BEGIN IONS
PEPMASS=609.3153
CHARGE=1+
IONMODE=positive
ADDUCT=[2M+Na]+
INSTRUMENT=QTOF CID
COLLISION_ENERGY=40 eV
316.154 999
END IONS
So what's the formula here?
C16H23NO4
Which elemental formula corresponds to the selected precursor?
C32H46N2NaO8+
